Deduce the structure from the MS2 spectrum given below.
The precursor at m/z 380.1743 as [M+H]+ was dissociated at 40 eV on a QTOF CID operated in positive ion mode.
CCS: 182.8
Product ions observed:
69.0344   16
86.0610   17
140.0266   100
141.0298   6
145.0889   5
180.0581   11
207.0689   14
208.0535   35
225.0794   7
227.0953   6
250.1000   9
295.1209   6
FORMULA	C19H26ClN3O3
SMILES	O=C(CCCNC(=O)C1CC1)Nc1ccc(Cl)c(CN2CCOCC2)c1
